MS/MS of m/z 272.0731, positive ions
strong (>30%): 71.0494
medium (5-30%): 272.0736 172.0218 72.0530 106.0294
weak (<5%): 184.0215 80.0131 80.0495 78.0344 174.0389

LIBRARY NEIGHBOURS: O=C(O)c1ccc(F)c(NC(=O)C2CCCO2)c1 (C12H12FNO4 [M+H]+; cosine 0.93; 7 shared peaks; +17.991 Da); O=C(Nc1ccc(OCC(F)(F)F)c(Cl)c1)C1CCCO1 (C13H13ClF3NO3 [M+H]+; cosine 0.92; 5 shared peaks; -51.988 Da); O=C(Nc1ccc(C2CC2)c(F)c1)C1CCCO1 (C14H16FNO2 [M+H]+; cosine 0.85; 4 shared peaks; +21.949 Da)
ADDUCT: [M+H]+
CANDIDATE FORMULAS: C12H11F2NO4 (+0.8 ppm), C9H12F3NO5 (-3.4 ppm), C9H18ClNO4S (+4.9 ppm), C11H9N7S (+6.7 ppm); 31 CHNOPSFCl formulas within 10 ppm
FORMULA: C12H11F2NO4
FRAGMENTS: 172.0218 C7H4F2NO2+; 71.0494 C4H7O+
RDBE: 7
SMILES: O=C(Nc1ccc2c(c1)OC(F)(F)O2)C1CCCO1
INSTRUMENT: Bruker timsTOF Pro 2
COLLISION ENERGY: 20/40/60 eV combined
CCS: 156.9
